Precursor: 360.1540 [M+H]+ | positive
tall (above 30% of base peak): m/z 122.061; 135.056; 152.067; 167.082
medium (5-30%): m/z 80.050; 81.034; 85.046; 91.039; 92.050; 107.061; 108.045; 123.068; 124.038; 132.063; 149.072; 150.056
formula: C16H20F3N3O3
fragments: 152.067 C6H9F3N+, 132.063 C6H8F2N+, 124.038 C4H5F3N+, 123.068 C7H9NO+
smiles: COc1cc(C(=O)NC2CCC(C(F)(F)F)N(C(C)=O)C2)cc(C)n1
name: N-[1-acetyl-6-(trifluoromethyl)piperidin-3-yl]-2-methoxy-6-methylpyridine-4-carboxamide
instrument: Bruker timsTOF Pro 2
collision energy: 60 eV
ccs: 181.4
